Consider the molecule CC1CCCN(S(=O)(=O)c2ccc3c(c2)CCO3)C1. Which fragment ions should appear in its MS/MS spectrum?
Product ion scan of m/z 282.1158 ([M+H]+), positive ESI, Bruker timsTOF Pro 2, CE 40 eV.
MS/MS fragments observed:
84.0814:2[C5H10N+] 91.0547:31[C7H7+] 98.0969:7[C6H12N+] 107.0498:3[C7H7O+] 119.0495:100[C8H7O+] 135.0446:33 183.0119:11[C8H7O3S+]
CCS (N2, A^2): 161.6
